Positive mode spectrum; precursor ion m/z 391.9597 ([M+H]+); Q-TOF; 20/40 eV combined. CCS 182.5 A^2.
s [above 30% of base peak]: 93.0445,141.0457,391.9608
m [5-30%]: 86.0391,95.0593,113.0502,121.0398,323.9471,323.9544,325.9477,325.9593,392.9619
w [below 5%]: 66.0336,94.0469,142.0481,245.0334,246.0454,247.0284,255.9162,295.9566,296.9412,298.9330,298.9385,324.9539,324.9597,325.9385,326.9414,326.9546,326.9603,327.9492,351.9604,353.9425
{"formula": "C13H9BrClF2N3O2", "name": "N-[3-bromo-5-chloro-2-(difluoromethoxy)phenyl]-5-methylpyrazine-2-carboxamide", "smiles": "Cc1cnc(C(=O)Nc2cc(Cl)cc(Br)c2OC(F)F)cn1"}
